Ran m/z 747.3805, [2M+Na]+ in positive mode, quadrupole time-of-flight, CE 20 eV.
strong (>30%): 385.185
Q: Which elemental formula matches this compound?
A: C18H26N4O4
Q: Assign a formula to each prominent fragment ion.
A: 385.185 C18H26N4NaO4+
